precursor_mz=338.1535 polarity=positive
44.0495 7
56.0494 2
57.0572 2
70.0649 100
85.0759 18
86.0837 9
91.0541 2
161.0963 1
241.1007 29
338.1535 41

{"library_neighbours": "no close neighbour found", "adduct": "[M+H]+", "neutral_mass": "337.1460", "formula": "C16H23N3O3S", "fragments": "241.1007 C11H17N2O2S+, 85.0759 C4H9N2+, 70.0649 C4H8N+", "diagnostic_ions": "70.0649 = pyrrolinium (proline/pyrrolidine immonium)", "smiles": "Cc1ccc(S(=O)(=O)N2CCN(C(=O)C3CCCN3)CC2)cc1", "instrument": "Orbitrap ID-X, MSn scans merged into one pseudo-MS2", "collision_energy": "stepped or merged NCE 20/30/40/60"}
